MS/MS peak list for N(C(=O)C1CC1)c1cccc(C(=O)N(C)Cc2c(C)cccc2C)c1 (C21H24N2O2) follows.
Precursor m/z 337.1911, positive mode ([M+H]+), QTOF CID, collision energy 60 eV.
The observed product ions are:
+++, > 30 %:
119.086 [C9H11+] 91.055 [C7H7+]
++, 5–30 %:
117.071 [C9H9+] 104.063 [C8H8+] 103.055 [C8H7+] 77.040 [C6H5+]
+, ≤ 5 %:
115.055 [C9H7+] 93.071 [C7H9+]
Ion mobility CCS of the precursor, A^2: 186.5
